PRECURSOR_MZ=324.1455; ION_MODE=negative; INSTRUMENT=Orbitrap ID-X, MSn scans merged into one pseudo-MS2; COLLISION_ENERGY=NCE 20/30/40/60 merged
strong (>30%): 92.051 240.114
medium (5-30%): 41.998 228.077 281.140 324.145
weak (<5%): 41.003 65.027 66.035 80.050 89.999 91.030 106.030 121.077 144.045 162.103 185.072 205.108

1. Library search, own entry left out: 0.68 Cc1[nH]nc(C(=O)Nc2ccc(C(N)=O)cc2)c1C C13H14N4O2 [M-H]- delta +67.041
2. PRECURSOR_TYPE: [M-H]-
3. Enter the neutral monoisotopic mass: 325.1539
4. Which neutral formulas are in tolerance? C16H23NO6 (+0.7 ppm), C10H24FN7S2 (+2.8 ppm), C17H19N5O2 (-3.4 ppm), C15H18F3N5 (+4.1 ppm); 16 CHNOPSFCl formulas within 5 ppm
5. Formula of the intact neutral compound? C17H19N5O2
6. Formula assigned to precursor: C17H18N5O2-
7. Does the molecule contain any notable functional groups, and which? amide, urea, benzene ring, pyrazole
8. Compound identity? 4-(1,3-dimethyl-1H-pyrazol-4-yl)-6-methyl-2-oxo-N-phenyl-1,2,3,4-tetrahydro-5-pyrimidinecarboxamide
9. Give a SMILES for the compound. CC1=C(C(=O)Nc2ccccc2)C(c2cn(C)nc2C)NC(=O)N1
